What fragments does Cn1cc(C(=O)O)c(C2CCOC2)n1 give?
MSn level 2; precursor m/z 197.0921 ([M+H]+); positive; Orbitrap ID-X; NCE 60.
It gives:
{42.0337, 0.25}
{65.0383, 1.00}
{79.0539, 0.17}
{80.0491, 0.19}
{83.0600, 0.21} = C4H7N2+
{92.0491, 0.81} = C6H6N+
{95.0600, 0.71} = C5H7N2+
{106.0648, 0.23} = C7H8N+
{118.0522, 0.48} = C7H6N2+
{123.0549, 0.61} = C6H7N2O+
{123.0913, 0.18} = C7H11N2+
{133.0757, 0.33} = C8H9N2+
